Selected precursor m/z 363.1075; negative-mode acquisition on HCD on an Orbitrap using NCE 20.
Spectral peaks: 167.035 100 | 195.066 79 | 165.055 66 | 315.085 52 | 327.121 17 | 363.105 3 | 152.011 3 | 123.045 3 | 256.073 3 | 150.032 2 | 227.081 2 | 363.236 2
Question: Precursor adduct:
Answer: [M-H]-
Question: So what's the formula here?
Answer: C18H20O8
Question: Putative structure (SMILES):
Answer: COc1cc(C(=O)O)ccc1Oc1ccc(C(O)C(O)CO)cc1OC
